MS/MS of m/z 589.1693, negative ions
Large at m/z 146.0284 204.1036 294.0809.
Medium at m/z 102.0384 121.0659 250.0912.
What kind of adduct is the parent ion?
[2M-H]-
Which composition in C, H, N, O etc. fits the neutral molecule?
C14H17NO4S
Rings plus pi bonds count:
7
Tentative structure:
COc1cccc(CC(=O)NC2(C(=O)O)CCSC2)c1
Instrument:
Bruker timsTOF Pro 2
Which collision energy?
stepped 20/40/60 eV
CCS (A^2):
231.2
